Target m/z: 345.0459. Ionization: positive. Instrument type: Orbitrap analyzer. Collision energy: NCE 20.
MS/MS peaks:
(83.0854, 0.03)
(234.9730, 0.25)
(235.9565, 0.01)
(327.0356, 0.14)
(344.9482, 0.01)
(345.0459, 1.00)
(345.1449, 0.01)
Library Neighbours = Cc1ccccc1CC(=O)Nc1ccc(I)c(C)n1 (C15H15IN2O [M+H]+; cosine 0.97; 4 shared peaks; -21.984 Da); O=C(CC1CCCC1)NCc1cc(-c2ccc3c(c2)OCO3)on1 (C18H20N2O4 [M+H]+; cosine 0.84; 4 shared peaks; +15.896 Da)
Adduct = [M+H]+
Formula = C13H17IN2O
Precursor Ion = C13H18IN2O+
Neutral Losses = H2O (water) to 327.0356
Smiles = Cc1nc(NC(=O)C2CCCCC2)ccc1I
